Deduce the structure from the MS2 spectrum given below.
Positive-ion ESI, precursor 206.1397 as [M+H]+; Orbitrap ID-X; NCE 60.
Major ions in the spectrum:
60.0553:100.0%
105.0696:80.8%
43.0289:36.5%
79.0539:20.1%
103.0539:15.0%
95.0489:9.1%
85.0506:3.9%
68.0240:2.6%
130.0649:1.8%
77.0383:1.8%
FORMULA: C10H15N5
GROUPS: guanidine, benzene ring
SMILES: N(=C(N)N)C(N)=NCCc1ccccc1
NAME: Phenformin
